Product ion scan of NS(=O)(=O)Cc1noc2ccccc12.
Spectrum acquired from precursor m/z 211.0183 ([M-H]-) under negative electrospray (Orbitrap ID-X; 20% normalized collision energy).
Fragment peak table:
119.050 : 100
147.056 : 38
118.029 : 33
211.018 : 5
